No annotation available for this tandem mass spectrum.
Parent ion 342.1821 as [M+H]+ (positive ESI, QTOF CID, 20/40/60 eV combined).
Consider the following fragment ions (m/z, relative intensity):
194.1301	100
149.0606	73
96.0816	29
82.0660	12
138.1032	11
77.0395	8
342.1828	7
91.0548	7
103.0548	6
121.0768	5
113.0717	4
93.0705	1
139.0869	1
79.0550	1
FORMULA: C19H23N3O3
SMILES: CCc1nnc(C23CCC2CCN3C(=O)c2cccc(CC)c2O)o1
